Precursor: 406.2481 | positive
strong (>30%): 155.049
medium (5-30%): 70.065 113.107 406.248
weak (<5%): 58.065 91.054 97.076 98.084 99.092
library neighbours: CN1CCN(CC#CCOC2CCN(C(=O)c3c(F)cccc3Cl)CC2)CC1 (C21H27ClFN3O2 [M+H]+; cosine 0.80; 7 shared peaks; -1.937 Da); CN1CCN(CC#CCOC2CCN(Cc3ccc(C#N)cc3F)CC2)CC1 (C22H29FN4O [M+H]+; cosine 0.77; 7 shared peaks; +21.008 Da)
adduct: [M+H]+
neutral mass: 405.2416
formula: C25H31N3O2
fragments: 155.049 C11H7O+, 113.107 C6H13N2+, 91.054 C7H7+, 70.065 C4H8N+
groups: amide; tertiary amine; benzene ring; piperidine; piperazine; alkyne
smiles: O=C(c1cccc2ccccc12)N1CCC(OCC#CCN2CCN(C)CC2)CC1
name: 1-methyl-4-(4-{[1-(naphthalene-1-carbonyl)piperidin-4-yl]oxy}but-2-yn-1-yl)piperazine
instrument: Orbitrap ID-X
collision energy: NCE 45%
